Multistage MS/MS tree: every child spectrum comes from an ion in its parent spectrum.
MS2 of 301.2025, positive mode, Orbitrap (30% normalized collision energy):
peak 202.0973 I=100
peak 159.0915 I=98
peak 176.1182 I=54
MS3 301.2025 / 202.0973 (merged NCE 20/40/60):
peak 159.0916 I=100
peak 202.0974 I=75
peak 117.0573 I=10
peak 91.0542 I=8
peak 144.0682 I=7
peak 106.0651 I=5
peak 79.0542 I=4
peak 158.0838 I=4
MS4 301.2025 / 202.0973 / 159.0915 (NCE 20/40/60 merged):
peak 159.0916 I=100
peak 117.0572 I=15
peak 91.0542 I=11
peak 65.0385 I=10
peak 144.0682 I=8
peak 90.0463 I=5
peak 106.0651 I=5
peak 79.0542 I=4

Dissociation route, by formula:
C17H25N4O+, minus C6H13N gives C11H12N3O+, minus CHNO gives C10H11N2+
{"adduct": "[M+H]+", "formula": "C17H24N4O", "smiles": "C1CCCC1CNC(=O)NCc1nc2cc(C)ccc2n1C"}
